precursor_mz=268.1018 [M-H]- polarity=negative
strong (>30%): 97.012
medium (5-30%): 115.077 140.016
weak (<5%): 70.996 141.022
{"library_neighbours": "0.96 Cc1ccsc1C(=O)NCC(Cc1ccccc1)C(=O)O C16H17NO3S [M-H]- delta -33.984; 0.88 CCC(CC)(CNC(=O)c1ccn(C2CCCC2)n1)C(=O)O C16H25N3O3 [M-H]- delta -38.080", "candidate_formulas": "C13H19NO3S (+1.9 ppm), C9H18F2N3O2P (-5.2 ppm), C14H12FN5 (+5.2 ppm); 15 CHNOPSFCl formulas within 10 ppm", "formula": "C13H19NO3S", "fragments": "140.016 C6H6NOS-, 115.077 C6H11O2-, 97.012 C5H5S-", "groups": "carboxylic acid, amide, thiophene", "smiles": "CCC(CC)(CNC(=O)c1sccc1C)C(=O)O", "instrument": "Bruker timsTOF Pro 2", "collision_energy": "40 eV", "ccs": "164.0"}
